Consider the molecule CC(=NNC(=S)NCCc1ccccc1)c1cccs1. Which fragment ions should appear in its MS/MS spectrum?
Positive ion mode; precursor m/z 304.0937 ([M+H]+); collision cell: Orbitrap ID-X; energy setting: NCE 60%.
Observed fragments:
42.0336 17
57.0444 6
74.0055 4
79.0538 6
80.0491 6
84.0024 4
85.0102 14
97.0102 40
103.0537 7
105.0695 100
110.0055 99
114.9667 5
124.0211 81
125.0289 52
126.0367 74
128.0491 4
130.0648 8
135.0258 5
183.0043 6
